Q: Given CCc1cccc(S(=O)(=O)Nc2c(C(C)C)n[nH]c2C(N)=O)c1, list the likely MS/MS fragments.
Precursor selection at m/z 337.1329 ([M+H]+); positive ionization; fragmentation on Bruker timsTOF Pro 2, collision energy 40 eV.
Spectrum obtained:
ABUNDANT (30-100%)	133.065 / 136.051 [C6H6N3O+] / 153.078 [C6H9N4O+] / 168.101
LESS ABUNDANT (5-30%)	98.084 / 105.070 [C8H9+] / 123.043 / 124.087 [C6H10N3+] / 132.081 / 139.062 / 140.069 / 151.074 / 151.099 [C7H11N4+] / 153.037 [C8H9OS+] / 254.128
LOW ABUNDANCE (0-5%)	97.076
